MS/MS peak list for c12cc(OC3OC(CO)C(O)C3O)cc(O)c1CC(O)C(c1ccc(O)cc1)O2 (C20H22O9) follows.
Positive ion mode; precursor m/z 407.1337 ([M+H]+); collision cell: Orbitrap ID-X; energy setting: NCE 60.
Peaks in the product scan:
**+++ (above 30% of base peak)** 107.0490 [C7H7O+] 139.0389 [C7H7O3+]
**++ (5-30%)** 121.0646 [C8H9O+] 145.0649 149.0596 [C9H9O2+] 191.0704 [C11H11O3+]
**+ (below 5%)** 55.0178 [C3H3O+] 95.0490 [C6H7O+] 103.0539 [C8H7+] 111.0438 [C6H7O2+] 131.0488 [C9H7O+] 163.0753 173.0600
